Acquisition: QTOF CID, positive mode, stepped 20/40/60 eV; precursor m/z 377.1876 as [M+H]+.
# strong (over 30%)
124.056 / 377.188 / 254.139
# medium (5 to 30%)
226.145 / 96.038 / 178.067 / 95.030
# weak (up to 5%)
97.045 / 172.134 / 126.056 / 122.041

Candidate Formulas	C20H25FN2O4 (+1.3 ppm), C17H25N6O2P (+7.1 ppm), C18H33ClN2S2 (+7.9 ppm); 78 CHNOPSFCl formulas within 10 ppm
Formula	C20H25FN2O4
Fragments	254.139 C13H20NO4+; 178.067 C10H9FNO+; 172.134 C9H18NO2+; 124.056 C7H7FN+; 97.045 C6H6F+; 96.038 C6H5F+; 95.030 C6H4F+
Rdbe	9
Smiles	O1CCC2(CC1)COCCN(C(=O)C1CC(=O)N(c3ccc(F)cc3)C1)C2
Name	4-{3,8-dioxa-11-azaspiro[5.6]dodecane-11-carbonyl}-1-(4-fluorophenyl)pyrrolidin-2-one
